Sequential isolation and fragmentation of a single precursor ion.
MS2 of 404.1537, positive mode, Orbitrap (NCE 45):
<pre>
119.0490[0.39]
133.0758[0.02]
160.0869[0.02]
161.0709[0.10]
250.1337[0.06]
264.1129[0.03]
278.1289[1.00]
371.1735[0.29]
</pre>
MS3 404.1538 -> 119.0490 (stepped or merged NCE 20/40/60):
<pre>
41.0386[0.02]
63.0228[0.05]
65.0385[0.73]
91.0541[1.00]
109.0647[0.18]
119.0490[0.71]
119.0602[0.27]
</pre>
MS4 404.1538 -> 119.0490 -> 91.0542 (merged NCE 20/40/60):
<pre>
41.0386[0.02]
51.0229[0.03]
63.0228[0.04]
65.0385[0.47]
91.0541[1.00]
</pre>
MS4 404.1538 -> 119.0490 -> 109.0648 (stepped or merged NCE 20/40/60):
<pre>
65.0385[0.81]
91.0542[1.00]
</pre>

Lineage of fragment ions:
C22H22N5OS+ -(C14H15N5S)-> C8H7O+ -(CO)-> C7H7+
adduct: [M+H]+
formula: C22H21N5OS
name: 4-methyl-N-(1-methyl-2-{[(4-methyl-2-pyrimidinyl)sulfanyl]methyl}-1H-benzimidazol-5-yl)benzamide
smiles: Cc1ccc(C(=O)Nc2ccc3c(c2)nc(CSc2nccc(C)n2)n3C)cc1
